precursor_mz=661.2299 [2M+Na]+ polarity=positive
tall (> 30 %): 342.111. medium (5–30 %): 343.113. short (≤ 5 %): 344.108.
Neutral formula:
C15H18ClN5O
Which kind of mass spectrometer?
Bruker timsTOF Pro 2
Collision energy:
stepped 20/40/60 eV
CCS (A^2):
262.6
